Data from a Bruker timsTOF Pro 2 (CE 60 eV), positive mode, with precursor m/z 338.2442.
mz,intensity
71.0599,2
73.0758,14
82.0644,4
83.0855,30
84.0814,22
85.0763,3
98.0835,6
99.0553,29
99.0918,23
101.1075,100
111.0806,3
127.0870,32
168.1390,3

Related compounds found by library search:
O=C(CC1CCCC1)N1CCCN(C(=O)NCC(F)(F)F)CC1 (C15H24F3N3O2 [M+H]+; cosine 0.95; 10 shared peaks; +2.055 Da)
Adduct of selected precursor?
[M+H]+
Give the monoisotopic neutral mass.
337.2365
Candidate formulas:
C18H31N3O3 (+1.1 ppm), C16H33F2N3S (+1.8 ppm), C18H31F4N (-6.9 ppm), C16H30F3N3O (+8.4 ppm), C15H35N3O3S (-8.9 ppm); 16 CHNOPSFCl formulas within 10 ppm
Proposed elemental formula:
C18H31N3O3
Write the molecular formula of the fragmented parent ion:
C18H32N3O3+
Structural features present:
amide, urea
Structure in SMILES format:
O=C(CC1CCCC1)N1CCCN(C(=O)NCC2CCCO2)CC1
